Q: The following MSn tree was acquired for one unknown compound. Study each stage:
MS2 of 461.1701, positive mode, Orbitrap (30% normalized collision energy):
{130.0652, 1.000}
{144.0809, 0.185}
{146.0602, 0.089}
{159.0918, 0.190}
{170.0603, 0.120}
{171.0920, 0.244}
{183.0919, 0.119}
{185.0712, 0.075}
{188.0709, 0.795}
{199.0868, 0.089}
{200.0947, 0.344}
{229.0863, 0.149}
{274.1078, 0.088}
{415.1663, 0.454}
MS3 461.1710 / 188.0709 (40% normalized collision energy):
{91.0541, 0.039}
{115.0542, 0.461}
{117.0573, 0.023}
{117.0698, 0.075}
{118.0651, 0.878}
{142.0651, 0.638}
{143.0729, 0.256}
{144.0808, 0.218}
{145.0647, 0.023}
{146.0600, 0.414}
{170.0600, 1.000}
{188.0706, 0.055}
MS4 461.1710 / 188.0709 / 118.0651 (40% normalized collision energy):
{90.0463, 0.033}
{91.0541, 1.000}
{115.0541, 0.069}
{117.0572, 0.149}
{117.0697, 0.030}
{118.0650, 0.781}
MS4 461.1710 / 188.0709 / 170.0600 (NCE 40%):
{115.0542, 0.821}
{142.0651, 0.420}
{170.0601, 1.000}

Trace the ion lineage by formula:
C26H25N2O6+, minus C15H15NO4 gives C11H10NO2+, minus C3H2O2 gives C8H8N+
C26H25N2O6+, minus C15H15NO4 gives C11H10NO2+, minus H2O gives C11H8NO+
Fragmented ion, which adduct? [M+H]+
MolecularFormula: C26H24N2O6
How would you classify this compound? Organic acids and derivatives > Carboxylic acids and derivatives
Connectivity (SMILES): C1CCc2c1c(=O)oc1c(C)c(OCC(=O)NC(Cc3c[nH]c4ccccc34)C(=O)O)ccc21
Identity: EiM07-17170
